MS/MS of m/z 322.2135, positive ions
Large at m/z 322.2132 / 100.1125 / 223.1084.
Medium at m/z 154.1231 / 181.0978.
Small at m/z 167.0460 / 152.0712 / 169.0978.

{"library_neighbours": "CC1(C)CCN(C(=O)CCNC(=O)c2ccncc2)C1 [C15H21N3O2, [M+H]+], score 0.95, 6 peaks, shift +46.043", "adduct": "[M+H]+", "candidate_formulas": "C15H32NO4P (-2.1 ppm), C17H27N3O3 (+3.1 ppm), C17H27F4N (-5.4 ppm), C11H28N7O2P (+6.3 ppm), C12H25F2N7O (-8.2 ppm); 15 CHNOPSFCl formulas within 10 ppm", "formula": "C17H27N3O3", "smiles": "CCC(C)c1cc(C(=O)NCCC(=O)N2CCCCCC2)on1", "instrument": "Bruker timsTOF Pro 2", "collision_energy": "20 eV", "ccs": "187.2"}
